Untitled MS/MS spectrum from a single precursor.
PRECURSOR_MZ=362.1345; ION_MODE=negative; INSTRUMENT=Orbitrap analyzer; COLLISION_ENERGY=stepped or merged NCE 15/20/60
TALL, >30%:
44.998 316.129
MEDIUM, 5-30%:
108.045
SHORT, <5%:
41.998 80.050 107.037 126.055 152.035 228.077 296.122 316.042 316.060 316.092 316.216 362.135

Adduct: [M+HCOO]-
Formula: C14H18F3N3O2
Smiles: Cn1cc(C(=O)NC2CCN(CC(F)(F)F)CC2)ccc1=O
